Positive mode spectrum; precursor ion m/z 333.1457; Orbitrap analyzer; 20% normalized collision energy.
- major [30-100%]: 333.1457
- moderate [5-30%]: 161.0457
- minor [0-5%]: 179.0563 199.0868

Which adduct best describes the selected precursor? [M+H]+. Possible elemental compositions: C18H16N6O (-0.4 ppm), C10H26ClN4O4P (+1.2 ppm), C17H26ClFOS (+2.2 ppm), C23H18F2 (+2.3 ppm), C11H22F2N2O7 (-3.3 ppm); 30 CHNOPSFCl formulas within 5 ppm. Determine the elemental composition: C18H16N6O. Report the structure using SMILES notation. Cc1cc(C)n(-c2ccc(C(=O)Nc3cn4cccnc4n3)cc2)n1.
